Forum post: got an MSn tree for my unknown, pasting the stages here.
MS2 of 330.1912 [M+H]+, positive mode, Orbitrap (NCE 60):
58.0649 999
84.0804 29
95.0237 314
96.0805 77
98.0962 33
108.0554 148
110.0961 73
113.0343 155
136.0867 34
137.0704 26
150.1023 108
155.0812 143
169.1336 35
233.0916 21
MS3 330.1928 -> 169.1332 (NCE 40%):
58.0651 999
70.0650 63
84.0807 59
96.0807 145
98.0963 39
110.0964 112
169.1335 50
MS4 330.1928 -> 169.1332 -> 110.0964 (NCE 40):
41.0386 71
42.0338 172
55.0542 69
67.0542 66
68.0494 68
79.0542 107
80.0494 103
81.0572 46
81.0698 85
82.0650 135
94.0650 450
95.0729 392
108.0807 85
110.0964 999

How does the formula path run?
C17H24N5O2+ -(C8H7N3O)-> C9H17N2O+ -(C2H5NO)-> C7H12N+
- Molecular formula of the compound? C17H23N5O2
- What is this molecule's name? N-[(1-{[5-(5-methylpyridin-3-yl)-1,2,4-oxadiazol-3-yl]methyl}piperidin-3-yl)methyl]acetamide
- Proposed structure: CC(=O)NCC1CCCN(Cc2noc(-c3cncc(C)c3)n2)C1
